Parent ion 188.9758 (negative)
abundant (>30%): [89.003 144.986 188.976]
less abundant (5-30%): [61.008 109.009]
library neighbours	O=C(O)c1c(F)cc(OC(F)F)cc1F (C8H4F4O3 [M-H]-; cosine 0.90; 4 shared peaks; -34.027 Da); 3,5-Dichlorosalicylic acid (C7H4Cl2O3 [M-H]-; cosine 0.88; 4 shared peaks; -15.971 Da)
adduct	[M-H]-
formula	C7H4ClFO3
fragments	144.986 C6H3ClFO-, 109.009 C6H2FO-, 89.003 C6HO-
neutral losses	CO2 (carbon dioxide) to 144.986
smiles	O=C(O)c1cc(F)cc(Cl)c1O
instrument	Orbitrap ID-X, MSn scans merged into one pseudo-MS2
collision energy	stepped or merged NCE 20/30/40/60
